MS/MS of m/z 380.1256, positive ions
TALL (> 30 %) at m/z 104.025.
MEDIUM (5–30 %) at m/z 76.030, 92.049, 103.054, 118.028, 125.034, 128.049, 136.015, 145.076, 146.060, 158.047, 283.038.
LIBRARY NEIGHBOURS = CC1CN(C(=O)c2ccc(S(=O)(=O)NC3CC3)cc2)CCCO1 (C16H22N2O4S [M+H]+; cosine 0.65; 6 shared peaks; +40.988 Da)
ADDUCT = [M+H]+
NEUTRAL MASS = 379.1202
FORMULA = C17H21N3O5S
FRAGMENTS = 146.060 C9H8NO+, 118.028 C7H4NO+, 76.030 C6H4+
SMILES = Cc1cc(NS(=O)(=O)c2cccc(C(=O)N3CCOCC(C)C3)c2)no1
INSTRUMENT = Orbitrap ID-X
COLLISION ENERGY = NCE 60
